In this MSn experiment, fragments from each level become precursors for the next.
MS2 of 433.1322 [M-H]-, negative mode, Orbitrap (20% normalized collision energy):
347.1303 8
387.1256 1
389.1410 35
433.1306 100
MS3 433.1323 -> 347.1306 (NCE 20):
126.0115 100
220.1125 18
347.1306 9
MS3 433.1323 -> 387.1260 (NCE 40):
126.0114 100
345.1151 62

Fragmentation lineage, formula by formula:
C25H22ClN2O3- -(C3H2O3)-> C22H20ClN2-
C25H22ClN2O3- -(CH2O2)-> C24H20ClN2O-
formula	C25H23ClN2O3
class	Phenylquinolines
smiles	c1cc(-c2ccc3c(c2)C(Nc2ccc(Cl)cc2)CC(C)N3C(C)=O)ccc1C(=O)O
